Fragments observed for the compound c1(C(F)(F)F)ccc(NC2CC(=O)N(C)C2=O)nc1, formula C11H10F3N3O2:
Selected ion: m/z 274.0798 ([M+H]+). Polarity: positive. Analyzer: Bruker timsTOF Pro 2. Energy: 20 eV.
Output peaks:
| m/z | rel. int. |
|---|---|
| 84.0450 | 2 |
| 112.0400 | 11 |
| 163.0487 | 12 |
| 189.0646 | 17 |
| 201.0280 | 4 |
| 215.0435 | 100 |
| 246.0855 | 28 |
| 274.0809 | 40 |
